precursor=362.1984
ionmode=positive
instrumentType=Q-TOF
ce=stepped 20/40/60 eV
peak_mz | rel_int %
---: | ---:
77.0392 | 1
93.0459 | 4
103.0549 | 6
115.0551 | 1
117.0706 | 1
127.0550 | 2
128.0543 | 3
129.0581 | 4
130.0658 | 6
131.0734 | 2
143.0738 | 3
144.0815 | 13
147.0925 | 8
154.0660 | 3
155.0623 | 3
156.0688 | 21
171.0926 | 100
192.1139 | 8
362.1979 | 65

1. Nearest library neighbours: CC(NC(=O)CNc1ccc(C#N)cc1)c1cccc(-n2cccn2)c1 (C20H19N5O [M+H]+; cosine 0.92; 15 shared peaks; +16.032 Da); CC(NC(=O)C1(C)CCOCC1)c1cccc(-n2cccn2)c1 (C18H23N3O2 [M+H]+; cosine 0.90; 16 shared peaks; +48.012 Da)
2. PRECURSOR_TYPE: [M+H]+
3. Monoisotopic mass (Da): 361.1903
4. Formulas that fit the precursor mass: C21H23N5O (+2.4 ppm), C13H24F5N5O (+2.8 ppm), C12H30Cl2FN7 (-3.5 ppm), C12H26F3N5O4 (-7.1 ppm), C13H30ClF2N5S (+9.1 ppm); 41 CHNOPSFCl formulas within 10 ppm
5. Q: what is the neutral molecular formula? C21H23N5O
6. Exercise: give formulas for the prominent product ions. 171.0926 C11H11N2+, 156.0688 C10H8N2+, 147.0925 C9H11N2+
7. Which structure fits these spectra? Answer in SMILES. CC(NC(=O)c1cc(N2CCCC2)ccn1)c1ccccc1-n1cccn1
